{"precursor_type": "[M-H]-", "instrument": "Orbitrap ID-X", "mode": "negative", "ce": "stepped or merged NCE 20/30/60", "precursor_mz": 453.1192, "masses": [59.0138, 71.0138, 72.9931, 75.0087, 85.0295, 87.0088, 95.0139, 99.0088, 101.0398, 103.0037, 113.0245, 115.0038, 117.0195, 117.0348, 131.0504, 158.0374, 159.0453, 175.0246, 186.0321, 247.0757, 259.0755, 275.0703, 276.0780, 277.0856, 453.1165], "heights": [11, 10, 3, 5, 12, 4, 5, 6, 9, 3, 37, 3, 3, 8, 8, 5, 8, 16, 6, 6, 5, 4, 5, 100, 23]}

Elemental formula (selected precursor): C24H21O9-
Formula: C24H22O9
Assigned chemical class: Benzenoids > Benzene and substituted derivatives > Terphenyls
Which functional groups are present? carboxylic acid; phenol; alcohol; glycoside; benzene ring
Deduced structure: O=C(O)C1OC(Oc2c(-c3ccccc3)cc(O)c(-c3ccccc3)c2O)C(O)C(O)C1O
Which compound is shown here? Echoside C
